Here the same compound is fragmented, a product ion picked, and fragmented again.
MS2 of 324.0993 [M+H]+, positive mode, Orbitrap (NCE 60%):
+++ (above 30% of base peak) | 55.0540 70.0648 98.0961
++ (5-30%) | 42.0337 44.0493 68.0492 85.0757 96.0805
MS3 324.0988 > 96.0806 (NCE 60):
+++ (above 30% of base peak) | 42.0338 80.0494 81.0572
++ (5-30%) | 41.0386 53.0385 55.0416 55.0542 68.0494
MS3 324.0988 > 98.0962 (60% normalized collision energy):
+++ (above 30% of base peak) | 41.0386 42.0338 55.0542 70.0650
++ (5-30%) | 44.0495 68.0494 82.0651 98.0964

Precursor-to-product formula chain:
C12H17F3N3O2S+ -(C6H7F3N2O2S)-> C6H10N+
C12H17F3N3O2S+ -(C6H5F3N2O2S)-> C6H12N+
- Neutral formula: C12H16F3N3O2S
- Any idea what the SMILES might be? C1CN(C)CCC1NS(=O)(=O)c1cccnc1C(F)(F)F
- Identity: N-(1-methylpiperidin-4-yl)-2-(trifluoromethyl)pyridine-3-sulfonamide
